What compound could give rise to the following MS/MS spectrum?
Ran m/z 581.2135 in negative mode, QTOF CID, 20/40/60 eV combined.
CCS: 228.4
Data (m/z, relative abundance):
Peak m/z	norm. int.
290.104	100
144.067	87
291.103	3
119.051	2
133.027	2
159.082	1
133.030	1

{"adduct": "[2M-H]-", "neutral_mass": "291.1107", "precursor_ion": "C30H33N2O10-", "fragments": "290.104 C15H16NO5-, 144.067 C6H10NO3-", "formula": "C15H17NO5", "rdbe": "8", "groups": "carboxylic acid, amide, benzene ring, morpholine", "smiles": "O=C(O)CC1CN(C(=O)C2COc3ccccc32)CCO1"}
